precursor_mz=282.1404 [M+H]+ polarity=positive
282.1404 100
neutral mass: 281.1328
formula: C17H16FN3
instrument: Orbitrap ID-X
collision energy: NCE 20
